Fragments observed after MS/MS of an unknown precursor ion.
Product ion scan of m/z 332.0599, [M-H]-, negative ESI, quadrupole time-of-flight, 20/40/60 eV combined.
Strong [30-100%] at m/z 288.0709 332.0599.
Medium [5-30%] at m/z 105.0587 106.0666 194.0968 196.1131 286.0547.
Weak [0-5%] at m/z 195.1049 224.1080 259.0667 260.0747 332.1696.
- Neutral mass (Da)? 333.0671
- Determine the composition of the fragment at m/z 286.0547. C15H12NO3S-
- Neutral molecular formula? C16H15NO5S
- Calculate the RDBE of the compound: 10
- Give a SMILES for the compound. Cc1cc(NS(=O)(=O)c2ccc3c(c2)COC3)ccc1C(=O)O
